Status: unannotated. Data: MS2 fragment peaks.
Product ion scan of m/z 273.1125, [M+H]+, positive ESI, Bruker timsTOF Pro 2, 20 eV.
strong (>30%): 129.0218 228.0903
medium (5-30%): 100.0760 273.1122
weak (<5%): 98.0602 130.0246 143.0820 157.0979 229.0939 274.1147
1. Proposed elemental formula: C11H17ClN4O2
2. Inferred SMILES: COC1CC(C(N)=O)N(Cc2c(Cl)cnn2C)C1
